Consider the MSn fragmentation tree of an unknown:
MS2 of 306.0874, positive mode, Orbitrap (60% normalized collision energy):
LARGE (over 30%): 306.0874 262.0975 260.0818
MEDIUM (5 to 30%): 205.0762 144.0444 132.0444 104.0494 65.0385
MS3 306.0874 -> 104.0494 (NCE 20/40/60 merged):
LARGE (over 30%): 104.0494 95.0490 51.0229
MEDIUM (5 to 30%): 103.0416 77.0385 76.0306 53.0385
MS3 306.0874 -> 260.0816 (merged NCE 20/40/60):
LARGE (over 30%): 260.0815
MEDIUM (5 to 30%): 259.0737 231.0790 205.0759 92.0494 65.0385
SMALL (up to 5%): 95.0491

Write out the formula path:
C17H12N3O3+ -(C10H6N2O3)-> C7H6N+
C17H12N3O3+ -(CH2O2)-> C16H10N3O+
adduct: [M+H]+
formula: C17H11N3O3
class: Benzoic acids and derivatives
smiles: O=C(O)c1cccc(Nc2ncnc3c2oc2ccccc23)c1
